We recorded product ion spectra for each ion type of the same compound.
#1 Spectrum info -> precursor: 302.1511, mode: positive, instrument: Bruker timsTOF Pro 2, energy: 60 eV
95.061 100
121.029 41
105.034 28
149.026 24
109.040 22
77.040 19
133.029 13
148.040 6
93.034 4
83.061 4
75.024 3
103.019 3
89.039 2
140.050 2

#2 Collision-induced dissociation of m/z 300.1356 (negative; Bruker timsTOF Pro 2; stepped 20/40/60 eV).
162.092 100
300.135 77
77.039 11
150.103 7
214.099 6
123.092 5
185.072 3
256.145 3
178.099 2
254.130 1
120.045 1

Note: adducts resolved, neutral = 301.1438 from 302.1511 as [M+H]+; 301.1429 from 300.1356 as [M-H]-.
1. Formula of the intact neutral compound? C16H19N3O3
2. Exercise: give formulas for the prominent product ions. from the [M-H]- precursor, 214.099 C12H12N3O-; 162.092 C10H12NO-; 150.103 C8H12N3-; 123.092 C7H11N2-; 77.039 C6H5-
3. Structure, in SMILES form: O=C(O)c1cccc(C(=O)N(Cc2cnn(C)c2)C(C)C)c1
